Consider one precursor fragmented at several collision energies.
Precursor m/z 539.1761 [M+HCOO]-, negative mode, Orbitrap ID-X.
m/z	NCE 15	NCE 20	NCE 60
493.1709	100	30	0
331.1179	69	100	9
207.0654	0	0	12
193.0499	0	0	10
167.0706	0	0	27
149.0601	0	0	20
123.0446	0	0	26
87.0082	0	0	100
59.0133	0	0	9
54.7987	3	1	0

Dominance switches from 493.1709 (C24H29O11-) to 87.0082 (C3H3O3-) across the collision energy range.
Best-fit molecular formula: C24H30O11. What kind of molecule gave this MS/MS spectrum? Prenol lipids. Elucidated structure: CC1C(=O)CC2C(C(=O)OCCc3ccc(O)cc3)=COC(OC3OC(CO)C(O)C(O)C3O)C12. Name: Syringopicroside. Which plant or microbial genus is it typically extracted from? Syringa.
